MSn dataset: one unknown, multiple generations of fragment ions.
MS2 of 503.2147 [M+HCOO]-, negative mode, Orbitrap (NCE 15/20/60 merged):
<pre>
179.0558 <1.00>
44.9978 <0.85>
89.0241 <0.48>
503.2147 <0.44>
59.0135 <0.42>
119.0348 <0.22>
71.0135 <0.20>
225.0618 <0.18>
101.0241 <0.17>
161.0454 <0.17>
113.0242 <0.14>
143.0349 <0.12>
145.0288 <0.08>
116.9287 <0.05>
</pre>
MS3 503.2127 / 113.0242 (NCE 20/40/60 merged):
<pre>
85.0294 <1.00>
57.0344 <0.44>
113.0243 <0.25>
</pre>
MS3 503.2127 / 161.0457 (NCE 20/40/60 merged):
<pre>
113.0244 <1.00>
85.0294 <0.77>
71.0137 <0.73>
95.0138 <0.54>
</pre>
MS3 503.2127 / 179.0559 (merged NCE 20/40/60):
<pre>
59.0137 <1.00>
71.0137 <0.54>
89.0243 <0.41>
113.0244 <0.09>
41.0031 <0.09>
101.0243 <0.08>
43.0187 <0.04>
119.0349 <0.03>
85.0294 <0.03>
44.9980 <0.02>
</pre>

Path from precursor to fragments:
C23H35O12-, minus C18H30O9 gives C5H5O3-
C23H35O12-, minus C17H26O7 gives C6H9O5-
C23H35O12-, minus C17H24O6 gives C6H11O6-
State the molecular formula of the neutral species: C22H34O10. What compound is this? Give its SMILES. C=C(C(=O)OC)C1CCC2(C)C(OC3OC(CO)C(O)C(O)C3O)CC(=O)C(C)C2C1O.
